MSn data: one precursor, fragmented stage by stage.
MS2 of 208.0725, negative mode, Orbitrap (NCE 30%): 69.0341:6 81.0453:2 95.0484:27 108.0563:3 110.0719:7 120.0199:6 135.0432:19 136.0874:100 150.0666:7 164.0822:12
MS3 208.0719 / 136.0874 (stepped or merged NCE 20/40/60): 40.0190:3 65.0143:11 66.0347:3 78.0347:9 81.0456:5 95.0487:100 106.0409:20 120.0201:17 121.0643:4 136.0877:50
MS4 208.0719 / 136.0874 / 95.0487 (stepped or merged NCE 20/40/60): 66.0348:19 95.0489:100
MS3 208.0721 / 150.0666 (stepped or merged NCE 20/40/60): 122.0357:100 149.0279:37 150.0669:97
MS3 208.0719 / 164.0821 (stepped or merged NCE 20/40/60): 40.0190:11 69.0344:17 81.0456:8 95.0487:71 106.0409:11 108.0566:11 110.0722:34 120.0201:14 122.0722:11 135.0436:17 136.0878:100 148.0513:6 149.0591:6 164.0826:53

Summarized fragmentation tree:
C9H10N3O3-, minus C2O3 gives C7H10N3-, minus C3H5 gives C4H5N3-
C9H10N3O3-, minus C2H2O2 gives C7H8N3O-
C9H10N3O3-, minus CO2 gives C8H10N3O-
Q: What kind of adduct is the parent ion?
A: [M-H]-
Q: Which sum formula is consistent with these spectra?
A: C9H11N3O3
Q: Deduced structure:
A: Cc1cc2n(n1)CCC(=O)N2CC(=O)O
